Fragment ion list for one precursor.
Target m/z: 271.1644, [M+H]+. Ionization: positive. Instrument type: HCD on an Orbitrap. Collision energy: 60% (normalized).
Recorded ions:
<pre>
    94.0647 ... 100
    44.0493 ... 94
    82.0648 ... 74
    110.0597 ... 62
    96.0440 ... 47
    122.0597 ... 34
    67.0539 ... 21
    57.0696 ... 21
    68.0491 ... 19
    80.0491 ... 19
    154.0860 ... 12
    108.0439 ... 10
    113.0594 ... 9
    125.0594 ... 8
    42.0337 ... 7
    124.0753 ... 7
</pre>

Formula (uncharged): C13H22N2O4. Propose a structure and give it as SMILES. COC(=O)C1CNCC12CN(C(=O)OC(C)(C)C)C2.
